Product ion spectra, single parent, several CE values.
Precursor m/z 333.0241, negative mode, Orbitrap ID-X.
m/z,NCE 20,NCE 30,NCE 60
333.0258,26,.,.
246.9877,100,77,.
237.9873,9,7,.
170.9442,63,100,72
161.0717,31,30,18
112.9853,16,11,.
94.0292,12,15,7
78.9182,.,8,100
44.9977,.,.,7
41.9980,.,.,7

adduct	[M-H]-
formula	C15H15BrN2O2
smiles	c1(NC(=O)C(C)(C)Oc2ccc(Br)cc2)cccnc1
